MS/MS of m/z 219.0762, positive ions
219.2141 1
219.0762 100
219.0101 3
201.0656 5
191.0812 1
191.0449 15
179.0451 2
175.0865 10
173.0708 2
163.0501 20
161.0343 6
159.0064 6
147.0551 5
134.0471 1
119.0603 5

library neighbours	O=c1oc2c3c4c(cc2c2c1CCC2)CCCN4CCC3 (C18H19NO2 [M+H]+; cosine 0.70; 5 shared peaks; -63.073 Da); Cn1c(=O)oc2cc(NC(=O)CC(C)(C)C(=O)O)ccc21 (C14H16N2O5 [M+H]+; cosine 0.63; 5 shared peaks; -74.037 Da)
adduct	[M+H]+
neutral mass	218.0691
formula	C11H10N2O3
neutral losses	H2O (water) to 201.0656; C2H4 (ethylene) to 191.0449; CO2 (carbon dioxide) to 175.0865
rdbe	8
smiles	O=C(O)c1ccc2[nH]c(=O)n(C3CC3)c2c1
instrument	Orbitrap ID-X
collision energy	NCE 20
